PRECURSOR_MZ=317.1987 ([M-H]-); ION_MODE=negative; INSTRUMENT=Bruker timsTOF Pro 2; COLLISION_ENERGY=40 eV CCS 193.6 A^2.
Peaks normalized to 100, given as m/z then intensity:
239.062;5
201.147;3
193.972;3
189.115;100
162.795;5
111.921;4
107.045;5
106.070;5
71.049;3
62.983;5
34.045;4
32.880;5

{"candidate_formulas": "C17H26N4O2 (+1.3 ppm), C14H27FN4O3 (-2.3 ppm), C15H25F3N4 (+8.9 ppm); 14 CHNOPSFCl formulas within 10 ppm", "formula": "C17H26N4O2", "fragments": "189.115 C10H13N4-; 71.049 C4H7O-", "groups": "alcohol, pyrazole", "smiles": "C(C)(C)(C)c1cc2c(NCCC3(O)CCOCC3)nccn2n1", "name": "4-[2-({2-tert-butylpyrazolo[1,5-a]pyrazin-4-yl}amino)ethyl]oxan-4-ol"}
